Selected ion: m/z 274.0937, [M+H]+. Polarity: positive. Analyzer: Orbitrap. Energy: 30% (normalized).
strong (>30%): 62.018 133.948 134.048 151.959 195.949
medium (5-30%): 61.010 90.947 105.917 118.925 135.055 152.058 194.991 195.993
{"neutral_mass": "273.0862", "candidate_formulas": "C12H11N5O3 (+0.9 ppm), C7H14F3N5OS (-2.5 ppm), C12H19NO2S2 (+2.6 ppm), C8H15F3N3O2P (+3.8 ppm); 12 CHNOPSFCl formulas within 5 ppm", "formula": "C12H11N5O3", "precursor_ion": "C12H12N5O3+", "smiles": "Nc1cccc2nnn(C3CCC(=O)NC3=O)c(=O)c12"}
